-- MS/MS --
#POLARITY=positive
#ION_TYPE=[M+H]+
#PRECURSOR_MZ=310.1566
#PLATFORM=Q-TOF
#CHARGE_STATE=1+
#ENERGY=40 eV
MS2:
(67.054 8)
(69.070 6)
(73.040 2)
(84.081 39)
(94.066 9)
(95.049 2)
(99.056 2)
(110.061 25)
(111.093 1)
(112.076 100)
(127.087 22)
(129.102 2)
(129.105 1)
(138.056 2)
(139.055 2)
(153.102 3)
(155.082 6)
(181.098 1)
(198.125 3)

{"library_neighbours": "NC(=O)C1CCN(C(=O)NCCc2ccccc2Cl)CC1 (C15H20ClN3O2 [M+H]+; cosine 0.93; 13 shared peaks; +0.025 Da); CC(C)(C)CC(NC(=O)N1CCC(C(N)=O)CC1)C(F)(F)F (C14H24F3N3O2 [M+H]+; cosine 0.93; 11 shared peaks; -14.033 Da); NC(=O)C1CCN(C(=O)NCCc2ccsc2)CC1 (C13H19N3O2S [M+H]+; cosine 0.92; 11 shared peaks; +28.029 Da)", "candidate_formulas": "C15H20FN3O3 (+1.5 ppm), C13H25FNO4P (-3.9 ppm), C10H21ClFN7O (+4.2 ppm), C10H20F5N3O2 (+5.7 ppm); 26 CHNOPSFCl formulas within 10 ppm", "formula": "C15H20FN3O3", "groups": "amide; urea; benzene ring; piperidine; aryl fluoride", "smiles": "NC(=O)C1CCN(C(=O)NCCOc2ccc(F)cc2)CC1", "name": "N1-[2-(4-fluorophenoxy)ethyl]piperidine-1,4-dicarboxamide"}
